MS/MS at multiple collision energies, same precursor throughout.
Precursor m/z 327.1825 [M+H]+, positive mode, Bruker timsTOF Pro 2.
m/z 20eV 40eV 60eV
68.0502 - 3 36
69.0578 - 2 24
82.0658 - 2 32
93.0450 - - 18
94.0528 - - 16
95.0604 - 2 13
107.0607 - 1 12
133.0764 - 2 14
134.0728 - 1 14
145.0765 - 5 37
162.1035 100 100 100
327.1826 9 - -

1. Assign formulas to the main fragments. 162.1035 C9H12N3+; 145.0765 C9H9N2+; 134.0728 C7H8N3+; 133.0764 C8H9N2+; 107.0607 C6H7N2+; 95.0604 C5H7N2+; 94.0528 C5H6N2+; 93.0450 C5H5N2+
2. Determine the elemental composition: C18H22N4O2
3. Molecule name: N-(2-methoxy-5-methylphenyl)-1-[(pyrimidin-2-yl)methyl]pyrrolidine-2-carboxamide
4. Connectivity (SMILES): COc1ccc(C)cc1NC(=O)C1CCCN1Cc1ncccn1
